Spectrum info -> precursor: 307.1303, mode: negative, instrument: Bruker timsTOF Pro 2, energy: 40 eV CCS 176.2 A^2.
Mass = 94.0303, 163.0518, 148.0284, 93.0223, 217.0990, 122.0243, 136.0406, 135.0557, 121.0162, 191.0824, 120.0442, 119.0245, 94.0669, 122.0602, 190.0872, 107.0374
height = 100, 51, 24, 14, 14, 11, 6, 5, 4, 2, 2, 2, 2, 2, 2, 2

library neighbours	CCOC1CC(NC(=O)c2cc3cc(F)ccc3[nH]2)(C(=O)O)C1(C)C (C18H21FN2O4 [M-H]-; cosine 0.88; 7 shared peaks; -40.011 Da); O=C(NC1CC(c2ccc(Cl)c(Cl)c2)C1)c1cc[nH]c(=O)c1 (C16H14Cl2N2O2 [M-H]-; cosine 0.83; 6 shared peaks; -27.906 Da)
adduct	[M-H]-
neutral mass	308.1372
formula	C15H20N2O5
fragments	163.0518 C8H7N2O2-; 148.0284 C7H4N2O2-; 94.0303 C5H4NO-
smiles	CCOC1CC(NC(=O)c2cc[nH]c(=O)c2)(C(=O)O)C1(C)C
